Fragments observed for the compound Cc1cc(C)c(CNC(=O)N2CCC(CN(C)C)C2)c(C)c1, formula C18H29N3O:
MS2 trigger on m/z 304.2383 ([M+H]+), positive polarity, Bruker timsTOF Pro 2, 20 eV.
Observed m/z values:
(133.1022 100)
(155.1187 6)
(172.1453 5)
(184.1453 4)
(261.2323 4)
(304.2388 16)
Collision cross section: 171.8
